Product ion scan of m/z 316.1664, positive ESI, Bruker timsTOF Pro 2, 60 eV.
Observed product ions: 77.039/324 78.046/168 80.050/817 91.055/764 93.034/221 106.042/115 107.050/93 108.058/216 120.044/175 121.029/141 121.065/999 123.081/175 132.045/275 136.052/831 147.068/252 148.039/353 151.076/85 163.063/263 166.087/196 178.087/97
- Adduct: [M+H]+
- Ion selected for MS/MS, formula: C17H22N3O3+
- If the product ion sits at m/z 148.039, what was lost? C9H16N2O
- Chemical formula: C17H21N3O3
- Substructures: lactam; methoxy; secondary amine; benzene ring
- Output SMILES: COc1cc(OC)cc(N2CCC(NCc3ccc[nH]3)C2=O)c1
- What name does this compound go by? 1-(3,5-dimethoxyphenyl)-3-{[(1H-pyrrol-2-yl)methyl]amino}pyrrolidin-2-one
